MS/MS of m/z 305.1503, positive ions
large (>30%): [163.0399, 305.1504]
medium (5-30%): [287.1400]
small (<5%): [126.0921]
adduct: [M+H]+
neutral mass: 304.1423
formula: C16H20N2O4
precursor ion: C16H21N2O4+
fragments: 287.1400 C16H19N2O3+; 163.0399 C9H7O3+
neutral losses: H2O (water) to 287.1400
smiles: CN1CCC(CNC(=O)c2cccc3c2OCCO3)CC1=O
instrument: Bruker timsTOF Pro 2
collision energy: 20 eV
